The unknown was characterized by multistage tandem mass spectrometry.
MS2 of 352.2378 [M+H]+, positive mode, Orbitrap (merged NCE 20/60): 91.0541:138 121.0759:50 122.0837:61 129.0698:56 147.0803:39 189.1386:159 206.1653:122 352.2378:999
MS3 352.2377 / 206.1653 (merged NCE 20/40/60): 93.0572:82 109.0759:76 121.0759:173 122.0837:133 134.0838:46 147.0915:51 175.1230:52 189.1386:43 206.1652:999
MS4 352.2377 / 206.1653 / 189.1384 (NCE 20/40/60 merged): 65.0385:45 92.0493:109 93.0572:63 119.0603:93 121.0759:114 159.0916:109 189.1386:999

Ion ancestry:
C22H30N3O+, minus C10H10O gives C12H20N3+, minus H3N gives C12H17N2+
Which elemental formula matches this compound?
C22H29N3O
Tentative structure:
Cc1cc(N2CCC(CNC(=O)CCCc3ccccc3)CC2)ccn1
